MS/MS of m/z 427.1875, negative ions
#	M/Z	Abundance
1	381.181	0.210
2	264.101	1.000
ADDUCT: [M+HCOO]-
NEUTRAL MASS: 382.1893
FORMULA: C22H26N2O4
PRECURSOR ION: C23H27N2O6-
FRAGMENTS: 381.181 C22H25N2O4-
NEUTRAL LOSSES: CH2O2 (formic acid from the adduct) to 381.181
RDBE: 11
SMILES: COC(=O)CCCNC(=O)C(Cc1ccccc1)NC(=O)c1ccc(C)cc1
INSTRUMENT: Orbitrap ID-X
COLLISION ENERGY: 15% (normalized)
